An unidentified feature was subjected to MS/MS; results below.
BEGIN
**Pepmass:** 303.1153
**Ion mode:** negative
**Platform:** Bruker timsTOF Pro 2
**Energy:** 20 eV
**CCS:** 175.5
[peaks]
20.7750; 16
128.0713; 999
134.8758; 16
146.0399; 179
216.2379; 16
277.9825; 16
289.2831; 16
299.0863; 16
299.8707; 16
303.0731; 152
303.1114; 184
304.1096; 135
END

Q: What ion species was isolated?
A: [M-H]-
Q: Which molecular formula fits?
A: C16H17FN2O3
Q: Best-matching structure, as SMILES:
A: OC(=O)C1(C)CCN(C(=O)Cc2c[nH]c3cc(F)ccc23)C1
